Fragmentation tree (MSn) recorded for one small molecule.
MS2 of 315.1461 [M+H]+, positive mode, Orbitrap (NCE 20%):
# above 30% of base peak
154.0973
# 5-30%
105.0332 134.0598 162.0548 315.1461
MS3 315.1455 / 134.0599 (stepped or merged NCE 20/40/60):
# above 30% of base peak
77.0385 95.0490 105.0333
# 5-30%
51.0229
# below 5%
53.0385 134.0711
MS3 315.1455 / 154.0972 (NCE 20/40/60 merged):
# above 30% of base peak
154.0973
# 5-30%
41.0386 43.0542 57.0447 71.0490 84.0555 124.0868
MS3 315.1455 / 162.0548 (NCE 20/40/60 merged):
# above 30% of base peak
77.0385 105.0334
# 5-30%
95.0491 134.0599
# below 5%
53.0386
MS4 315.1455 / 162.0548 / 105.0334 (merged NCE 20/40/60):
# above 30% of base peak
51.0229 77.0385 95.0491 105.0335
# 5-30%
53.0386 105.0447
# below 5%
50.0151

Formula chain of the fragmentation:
C16H19N4O3+, minus C8H11N3O2 gives C8H8NO+
C16H19N4O3+, minus C9H7NO2 gives C7H12N3O+
C16H19N4O3+, minus C7H11N3O gives C9H8NO2+, minus C2H3NO gives C7H5O+
Q: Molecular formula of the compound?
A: C16H18N4O3
Q: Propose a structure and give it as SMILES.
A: O=C(CNC(=O)c1ccccc1)Nc1cnn(C2CCOC2)c1
